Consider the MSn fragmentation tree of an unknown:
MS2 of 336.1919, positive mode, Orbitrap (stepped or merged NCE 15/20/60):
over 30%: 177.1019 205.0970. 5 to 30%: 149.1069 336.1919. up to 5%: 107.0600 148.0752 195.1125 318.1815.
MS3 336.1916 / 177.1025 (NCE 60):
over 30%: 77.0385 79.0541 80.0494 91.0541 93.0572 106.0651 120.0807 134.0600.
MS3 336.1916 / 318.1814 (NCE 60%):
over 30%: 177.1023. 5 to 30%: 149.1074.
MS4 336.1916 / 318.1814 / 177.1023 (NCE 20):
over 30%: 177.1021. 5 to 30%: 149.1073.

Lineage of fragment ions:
C17H26N3O4+, minus C7H13NO3 gives C10H13N2O+
C17H26N3O4+, minus H2O gives C17H24N3O3+, minus C7H11NO2 gives C10H13N2O+
Adduct	[M+H]+
Formula	C17H25N3O4
Smiles	CC(C)CC(NC(=O)Cn1nc2c(cc1=O)CCCCC2)C(=O)O
